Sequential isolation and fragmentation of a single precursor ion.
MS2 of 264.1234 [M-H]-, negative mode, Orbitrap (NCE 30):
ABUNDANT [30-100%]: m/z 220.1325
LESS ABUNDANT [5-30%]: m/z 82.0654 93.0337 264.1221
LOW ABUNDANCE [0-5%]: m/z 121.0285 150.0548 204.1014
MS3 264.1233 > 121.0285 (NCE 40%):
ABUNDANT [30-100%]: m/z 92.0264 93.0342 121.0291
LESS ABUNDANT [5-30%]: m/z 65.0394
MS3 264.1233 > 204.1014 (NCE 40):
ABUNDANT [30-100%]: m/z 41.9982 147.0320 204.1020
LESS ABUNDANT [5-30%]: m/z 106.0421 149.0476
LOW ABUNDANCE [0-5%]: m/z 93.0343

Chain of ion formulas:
C14H18NO4- -(C2H4O2)-> C12H14NO2-
{"formula": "C14H19NO4", "smiles": "COc1cccc(C(=O)NC(CC(C)C)C(=O)O)c1", "name": "N-(3-methoxybenzoyl)leucine"}
